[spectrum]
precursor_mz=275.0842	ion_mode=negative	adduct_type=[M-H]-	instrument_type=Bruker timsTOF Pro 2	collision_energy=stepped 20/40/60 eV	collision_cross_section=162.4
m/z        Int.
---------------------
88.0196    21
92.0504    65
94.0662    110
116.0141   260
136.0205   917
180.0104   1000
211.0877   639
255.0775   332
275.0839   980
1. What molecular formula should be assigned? C14H13FN2O3
2. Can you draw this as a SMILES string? N#CC1(C(=O)Nc2ccc(C(=O)O)cc2F)CCCC1
3. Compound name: 4-(1-cyanocyclopentaneamido)-3-fluorobenzoic acid
